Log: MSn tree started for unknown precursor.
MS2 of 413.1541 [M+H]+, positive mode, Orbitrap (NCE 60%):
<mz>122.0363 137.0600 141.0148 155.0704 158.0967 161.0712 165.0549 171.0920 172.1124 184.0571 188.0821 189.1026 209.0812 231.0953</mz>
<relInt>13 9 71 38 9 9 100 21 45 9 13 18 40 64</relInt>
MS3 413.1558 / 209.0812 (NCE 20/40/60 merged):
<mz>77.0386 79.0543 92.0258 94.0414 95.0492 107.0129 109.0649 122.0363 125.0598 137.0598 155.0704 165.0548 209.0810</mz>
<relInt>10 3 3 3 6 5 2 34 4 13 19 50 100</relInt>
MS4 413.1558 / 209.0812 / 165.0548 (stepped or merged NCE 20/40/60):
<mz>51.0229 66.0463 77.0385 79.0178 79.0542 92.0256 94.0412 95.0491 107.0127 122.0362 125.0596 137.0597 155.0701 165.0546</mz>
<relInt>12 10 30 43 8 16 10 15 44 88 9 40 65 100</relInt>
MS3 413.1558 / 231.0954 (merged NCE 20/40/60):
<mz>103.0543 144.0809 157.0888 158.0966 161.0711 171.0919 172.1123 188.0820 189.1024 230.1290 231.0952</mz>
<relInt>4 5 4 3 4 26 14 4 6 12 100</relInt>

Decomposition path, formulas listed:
C22H25N2O4S+, minus C11H12N2S gives C11H13O4+, minus C2H4O gives C9H9O3+
C22H25N2O4S+, minus C9H10O4 gives C13H15N2S+
{"formula": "C22H24N2O4S", "smiles": "COc1cc(OC)cc(C(=O)OCCSc2nc(C)c3cc(C)c(C)cc3n2)c1"}
